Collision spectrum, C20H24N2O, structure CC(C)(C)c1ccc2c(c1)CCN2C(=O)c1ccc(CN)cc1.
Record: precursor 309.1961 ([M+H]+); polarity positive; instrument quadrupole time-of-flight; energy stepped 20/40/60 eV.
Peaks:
309.1967 894
253.1337 658
134.0605 999
116.0496 89
106.0654 137
105.0340 223
89.0386 337
79.0541 76
